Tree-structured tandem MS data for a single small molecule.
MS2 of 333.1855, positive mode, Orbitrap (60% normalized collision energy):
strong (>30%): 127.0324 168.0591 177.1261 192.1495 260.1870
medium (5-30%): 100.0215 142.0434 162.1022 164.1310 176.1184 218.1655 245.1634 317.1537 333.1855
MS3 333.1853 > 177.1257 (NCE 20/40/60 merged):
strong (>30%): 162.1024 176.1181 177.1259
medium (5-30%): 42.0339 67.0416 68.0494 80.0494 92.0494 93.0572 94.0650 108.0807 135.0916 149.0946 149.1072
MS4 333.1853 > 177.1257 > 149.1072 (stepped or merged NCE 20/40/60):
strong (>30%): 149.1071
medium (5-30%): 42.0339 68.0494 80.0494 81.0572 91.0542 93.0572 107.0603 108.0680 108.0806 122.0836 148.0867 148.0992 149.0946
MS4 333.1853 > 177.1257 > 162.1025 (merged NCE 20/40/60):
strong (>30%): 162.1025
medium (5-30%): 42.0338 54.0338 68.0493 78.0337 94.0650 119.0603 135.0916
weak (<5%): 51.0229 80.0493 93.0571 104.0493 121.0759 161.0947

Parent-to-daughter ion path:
C16H25N6S+ -(C6H10N3S)-> C10H15N3+ -(CH2N)-> C9H13N2+
C16H25N6S+ -(C6H10N3S)-> C10H15N3+ -(CH3)-> C9H12N3+
- State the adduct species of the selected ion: [M+H]+
- What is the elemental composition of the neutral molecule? C16H24N6S
- Proposed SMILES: Cc1nc(N2CCN(c3nc(C)ns3)CC2)cc(C(C)(C)C)n1
